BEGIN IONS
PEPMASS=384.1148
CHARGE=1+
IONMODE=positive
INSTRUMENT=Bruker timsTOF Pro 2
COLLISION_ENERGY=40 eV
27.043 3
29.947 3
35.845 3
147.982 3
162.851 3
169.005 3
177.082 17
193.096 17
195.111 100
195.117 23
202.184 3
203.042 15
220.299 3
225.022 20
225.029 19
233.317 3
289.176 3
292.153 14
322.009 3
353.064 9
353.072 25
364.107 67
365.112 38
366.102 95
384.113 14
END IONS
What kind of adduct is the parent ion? [M+Na]+. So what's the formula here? C15H18F3N3O4. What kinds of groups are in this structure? amide, methoxy, pyridine, pyrrolidine, trifluoromethyl. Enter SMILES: CNC(=O)C1(COC)CCCN1C(=O)c1ccc(C(F)(F)F)c(=O)[nH]1.
